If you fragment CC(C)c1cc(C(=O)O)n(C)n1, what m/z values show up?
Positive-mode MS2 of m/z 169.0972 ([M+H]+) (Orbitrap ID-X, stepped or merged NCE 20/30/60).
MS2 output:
strong (>30%): 127.0500 169.0971
medium (5-30%): 41.0384 42.0337 43.0541 56.0492 83.0601
weak (<5%): 109.0394 109.0757 153.0656
